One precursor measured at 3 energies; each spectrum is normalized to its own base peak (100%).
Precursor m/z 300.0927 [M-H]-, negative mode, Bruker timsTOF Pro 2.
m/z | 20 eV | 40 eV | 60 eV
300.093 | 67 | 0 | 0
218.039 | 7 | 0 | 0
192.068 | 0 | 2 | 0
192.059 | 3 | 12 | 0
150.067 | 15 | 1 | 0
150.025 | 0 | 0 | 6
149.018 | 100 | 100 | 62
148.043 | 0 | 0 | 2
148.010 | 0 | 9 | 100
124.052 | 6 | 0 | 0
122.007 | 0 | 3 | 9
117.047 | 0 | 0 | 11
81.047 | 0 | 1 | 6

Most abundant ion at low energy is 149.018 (C7H5N2S-); at high energy it is 148.010 (C7H4N2S-).
{"fragments": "192.059 C9H10N3S-, 150.067 C7H8N3O-, 149.018 C7H5N2S-, 148.010 C7H4N2S-", "formula": "C14H15N5OS", "smiles": "Cc1cc(C(=O)NCCNc2nc3ccccc3s2)[nH]n1"}
